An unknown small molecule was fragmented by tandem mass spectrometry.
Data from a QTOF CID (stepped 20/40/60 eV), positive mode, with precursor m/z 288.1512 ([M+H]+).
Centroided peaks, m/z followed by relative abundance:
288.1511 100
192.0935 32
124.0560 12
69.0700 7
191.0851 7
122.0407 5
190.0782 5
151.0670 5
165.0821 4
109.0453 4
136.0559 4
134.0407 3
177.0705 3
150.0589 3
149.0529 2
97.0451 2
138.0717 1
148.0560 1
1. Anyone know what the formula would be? C16H18FN3O
2. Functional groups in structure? amide; benzene ring; imidazole; aryl fluoride
3. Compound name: N-[4-(4-fluorophenyl)-1-methyl-1H-imidazol-5-yl]cyclopentanecarboxamide
4. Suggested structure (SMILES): Cn1cnc(-c2ccc(F)cc2)c1NC(=O)C1CCCC1
